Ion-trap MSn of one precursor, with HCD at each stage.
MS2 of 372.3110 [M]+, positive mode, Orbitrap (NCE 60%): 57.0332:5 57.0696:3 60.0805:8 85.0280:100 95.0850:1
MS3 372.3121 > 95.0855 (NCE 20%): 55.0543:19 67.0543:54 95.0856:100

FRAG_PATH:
C21H42NO4+ -(C14H31NO4)-> C7H11+
Formula	C21H42NO4+
Smiles	CCCCCCCCCCCCCC(=O)OC(CC(=O)O)C[N+](C)(C)C
Name	Tetradecanoylcarnitine
Reported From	Homo sapiens
